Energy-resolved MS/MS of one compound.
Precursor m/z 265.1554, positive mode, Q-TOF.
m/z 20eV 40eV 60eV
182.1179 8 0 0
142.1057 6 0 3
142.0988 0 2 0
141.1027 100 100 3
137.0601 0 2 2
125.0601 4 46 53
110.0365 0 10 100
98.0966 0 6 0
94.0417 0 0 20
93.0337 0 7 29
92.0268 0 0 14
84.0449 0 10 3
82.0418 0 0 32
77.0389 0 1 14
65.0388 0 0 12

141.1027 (C7H13N2O+) is most intense at low collision energy but is overtaken by 110.0365 (C6H6O2+) at high collision energy.
Note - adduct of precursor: [M+H]+. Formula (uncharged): C14H20N2O3. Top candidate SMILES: COc1cccc(OC(C)CNC(=O)NC2CC2)c1.
